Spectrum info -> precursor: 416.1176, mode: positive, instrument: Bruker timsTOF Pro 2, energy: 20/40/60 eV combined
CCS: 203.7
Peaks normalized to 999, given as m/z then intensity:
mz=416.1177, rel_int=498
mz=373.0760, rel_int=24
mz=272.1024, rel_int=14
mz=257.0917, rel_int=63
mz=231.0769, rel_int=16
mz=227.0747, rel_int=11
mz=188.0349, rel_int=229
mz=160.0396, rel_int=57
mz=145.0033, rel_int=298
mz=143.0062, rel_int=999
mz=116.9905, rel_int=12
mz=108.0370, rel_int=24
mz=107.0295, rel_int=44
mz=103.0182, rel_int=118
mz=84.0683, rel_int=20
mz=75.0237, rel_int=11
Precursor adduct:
[M+H]+
How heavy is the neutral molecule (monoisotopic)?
415.1099
Formula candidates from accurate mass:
C21H19ClFN3O3 (+1.0 ppm), C23H18N3O3P (+4.2 ppm), C10H21ClF3N5O7 (+5.2 ppm); 202 CHNOPSFCl formulas within 10 ppm
Formula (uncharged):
C21H19ClFN3O3
Fragment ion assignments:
257.0917 C14H13N2O3+, 188.0349 C10H6NO3+, 160.0396 C9H6NO2+, 143.0062 C7H5ClF+, 103.0182 C7H3O+
What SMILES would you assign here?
CN1C(=O)c2ccc(C(=O)N3CCN(Cc4c(F)cccc4Cl)CC3)cc2C1=O
